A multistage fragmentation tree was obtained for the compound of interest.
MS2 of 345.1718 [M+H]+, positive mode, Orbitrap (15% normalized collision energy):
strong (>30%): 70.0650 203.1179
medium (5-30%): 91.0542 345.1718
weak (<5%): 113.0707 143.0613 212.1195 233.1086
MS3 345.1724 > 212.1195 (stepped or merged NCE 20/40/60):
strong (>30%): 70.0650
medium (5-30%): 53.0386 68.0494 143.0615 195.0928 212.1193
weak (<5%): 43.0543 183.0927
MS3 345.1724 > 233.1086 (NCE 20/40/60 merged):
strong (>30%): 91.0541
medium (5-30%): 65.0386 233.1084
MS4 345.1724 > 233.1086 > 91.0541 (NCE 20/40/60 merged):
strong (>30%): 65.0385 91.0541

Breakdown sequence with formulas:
C18H22FN4O2+ -(C8H7NO)-> C10H15FN3O+
- Formula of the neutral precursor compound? C18H21FN4O2
- Which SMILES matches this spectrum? CCc1ncnc(OC2CCN(C(=O)NCc3ccccc3)C2)c1F
